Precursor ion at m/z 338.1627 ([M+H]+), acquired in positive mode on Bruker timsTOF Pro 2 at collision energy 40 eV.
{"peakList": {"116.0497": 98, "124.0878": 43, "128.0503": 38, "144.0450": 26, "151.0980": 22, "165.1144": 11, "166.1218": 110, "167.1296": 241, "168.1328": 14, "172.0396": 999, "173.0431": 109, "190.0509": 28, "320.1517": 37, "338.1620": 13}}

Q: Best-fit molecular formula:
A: C18H19N5O2
Q: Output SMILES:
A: CC(C)c1nnc2n1CCN(C(=O)c1cc3ccccc3[nH]c1=O)C2
